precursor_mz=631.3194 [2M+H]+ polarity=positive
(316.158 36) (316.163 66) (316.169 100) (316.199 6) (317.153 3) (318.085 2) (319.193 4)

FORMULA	C15H20F3N3O
PRECURSOR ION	C30H41F6N6O2+
INSTRUMENT	Bruker timsTOF Pro 2
COLLISION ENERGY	20 eV
CCS	245.2
